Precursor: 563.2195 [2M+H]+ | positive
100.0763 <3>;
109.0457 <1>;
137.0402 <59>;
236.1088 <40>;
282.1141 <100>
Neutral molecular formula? C14H16FNO4
Which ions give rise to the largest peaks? 282.1141 C14H17FNO4+; 137.0402 C8H6FO+; 100.0763 C5H10NO+
Identify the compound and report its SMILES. Cc1ccc(F)c(C(=O)N2CCOC(C)(C(=O)O)C2)c1
Instrument: Bruker timsTOF Pro 2
Energy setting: stepped 20/40/60 eV
Collision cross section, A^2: 221.6
